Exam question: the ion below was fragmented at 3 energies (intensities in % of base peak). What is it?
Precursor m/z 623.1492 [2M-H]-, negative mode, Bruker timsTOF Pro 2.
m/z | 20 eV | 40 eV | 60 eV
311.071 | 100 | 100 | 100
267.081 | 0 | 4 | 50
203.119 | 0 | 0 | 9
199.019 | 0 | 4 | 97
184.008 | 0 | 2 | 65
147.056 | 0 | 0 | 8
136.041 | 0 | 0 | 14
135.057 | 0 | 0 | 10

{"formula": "C13H16N2O5S", "smiles": "C(=O)(O)CC1CCN(S(=O)(=O)c2ccc(C(N)=O)cc2)C1", "name": "2-[1-(4-carbamoylbenzenesulfonyl)pyrrolidin-3-yl]acetic acid"}
